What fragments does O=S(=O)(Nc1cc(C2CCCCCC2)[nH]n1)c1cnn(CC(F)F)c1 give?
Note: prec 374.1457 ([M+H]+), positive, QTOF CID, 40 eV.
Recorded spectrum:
- dominant: 133.0581 [C5H7F2N2+],178.1349,179.1423,190.1347,242.0965 [C10H16N3O2S+],374.1466 [C15H22F2N5O2S+]
- intermediate: 81.0708 [C6H9+],96.0564,97.0643,110.0721,111.0798,122.0719,123.0796,136.0877,150.1035,195.0046 [C5H5F2N2O2S+],212.0751,278.0522 [C8H10F2N5O2S+],308.1692
Collision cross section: 192.9
